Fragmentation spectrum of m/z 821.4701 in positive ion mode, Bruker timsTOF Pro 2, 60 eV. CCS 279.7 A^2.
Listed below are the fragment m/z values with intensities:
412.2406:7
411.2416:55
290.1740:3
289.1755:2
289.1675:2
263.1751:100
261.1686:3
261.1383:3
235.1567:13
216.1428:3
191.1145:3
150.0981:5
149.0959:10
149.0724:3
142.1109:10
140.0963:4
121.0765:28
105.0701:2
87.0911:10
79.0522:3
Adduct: [2M+H]+
Neutral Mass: 410.2318
Formula: C23H30N4O3
Fragments: 263.1751 C15H23N2O2+; 235.1567 C12H19N4O+; 121.0765 C7H9N2+
Smiles: Cc1ccc(OC(C)C(=O)N2CCN(C(=O)C3CCc4[nH]ncc4C3)CC2)c(C)c1
